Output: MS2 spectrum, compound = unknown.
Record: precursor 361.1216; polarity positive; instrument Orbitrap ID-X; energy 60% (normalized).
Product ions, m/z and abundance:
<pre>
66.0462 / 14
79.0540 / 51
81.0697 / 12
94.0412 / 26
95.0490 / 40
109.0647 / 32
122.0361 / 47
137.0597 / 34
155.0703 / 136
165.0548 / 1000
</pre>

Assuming [M+H]+, subtracting the adduct gives 361.1216 - 1.0073 = 360.1143 Da for the neutral.
Elemental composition C18H20N2O4S (-0.2 ppm, RDBE 10), picked from 57 formulas within 5 ppm.
Fragment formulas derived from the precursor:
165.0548 C9H9O3+, loss of C9H12N2OS
137.0597 C8H9O2+, loss of C10H12N2O2S
122.0361 C7H6O2+, loss of C11H15N2O2S
95.0490 C6H7O+, loss of C12H14N2O3S
79.0540 C6H7+, loss of C12H14N2O4S
Observed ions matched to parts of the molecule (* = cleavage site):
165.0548 *C(=O)c1ccc(OC)c(OC)c1
137.0597 *c1ccc(OC)c(OC)c1
Which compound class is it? Benzene and substituted derivatives / Methoxybenzenes
Compound: COc1ccc(C(=O)Nc2sc3c(c2C(N)=O)CCCC3)cc1OC; Formula: C18H20N2O4S
